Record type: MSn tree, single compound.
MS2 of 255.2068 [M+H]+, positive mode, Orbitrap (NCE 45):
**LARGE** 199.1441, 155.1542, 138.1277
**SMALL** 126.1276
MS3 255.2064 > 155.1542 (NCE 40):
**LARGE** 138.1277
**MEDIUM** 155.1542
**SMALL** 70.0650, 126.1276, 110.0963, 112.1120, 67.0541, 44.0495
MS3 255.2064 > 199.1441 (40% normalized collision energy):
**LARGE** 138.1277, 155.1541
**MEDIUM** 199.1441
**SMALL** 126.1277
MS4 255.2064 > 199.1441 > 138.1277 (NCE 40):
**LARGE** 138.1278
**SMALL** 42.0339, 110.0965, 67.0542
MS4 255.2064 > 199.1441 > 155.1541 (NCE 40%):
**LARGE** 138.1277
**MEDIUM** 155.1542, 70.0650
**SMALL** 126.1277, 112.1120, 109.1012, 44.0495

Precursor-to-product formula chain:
C14H27N2O2+ -(C5H8O2)-> C9H19N2+
C14H27N2O2+ -(C4H8)-> C10H19N2O2+ -(CH3NO2)-> C9H16N+
C14H27N2O2+ -(C4H8)-> C10H19N2O2+ -(CO2)-> C9H19N2+
Elemental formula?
C14H26N2O2
Annotated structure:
CC(C)(C)OC(=O)N1CCC2(CCNCC2)CC1
